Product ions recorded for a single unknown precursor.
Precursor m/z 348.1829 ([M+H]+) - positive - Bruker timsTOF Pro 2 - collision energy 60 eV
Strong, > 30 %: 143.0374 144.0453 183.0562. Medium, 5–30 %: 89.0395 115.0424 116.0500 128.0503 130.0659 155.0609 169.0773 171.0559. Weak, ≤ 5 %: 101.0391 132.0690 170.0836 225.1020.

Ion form [M+H]+; neutral M computed as 348.1829 - 1.0073 = 347.1756.
With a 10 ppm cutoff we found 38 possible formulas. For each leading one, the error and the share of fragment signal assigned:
C17H22FN5O2 -0.4 ppm, 99%
C18H26N3O2P -1.8 ppm, 98%
C20H21N5O +2.9 ppm, 99%
C17H25N5OS -6.8 ppm, 99%
Rather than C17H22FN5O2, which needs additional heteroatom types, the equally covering C20H21N5O is selected (+2.9 ppm, RDBE 13).
Interpretation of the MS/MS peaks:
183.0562 C11H7N2O+, loss of C9H15N3
171.0559 C10H7N2O+, loss of C10H15N3
144.0453 C9H6NO+, loss of C11H16N4
130.0659 C9H8N+, loss of C11H14N4O
128.0503 C9H6N+, loss of C11H16N4O
116.0500 C8H6N+, loss of C12H16N4O
115.0424 C8H5N+, loss of C12H17N4O
Fragment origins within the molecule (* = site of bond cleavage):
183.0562 *C(=O)c1cc2ccccc2n1CC#N
144.0453 *C(=O)c1cc2ccccc2n1*
130.0659 *Cn1c(*)cc2ccccc21
128.0503 *Cn1c(*)cc2ccccc21
Identity: 2-(2-{2-[(4-methyl-1H-pyrazol-1-yl)methyl]pyrrolidine-1-carbonyl}-1H-indol-1-yl)acetonitrile, C20H21N5O, structure Cc1cnn(CC2CCCN2C(=O)c2cc3ccccc3n2CC#N)c1.
Similar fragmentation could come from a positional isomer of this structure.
